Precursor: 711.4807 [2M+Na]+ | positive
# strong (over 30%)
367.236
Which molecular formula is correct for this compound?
C21H32N2O2
Instrument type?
Bruker timsTOF Pro 2
Energy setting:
20 eV
Collision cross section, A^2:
273.1
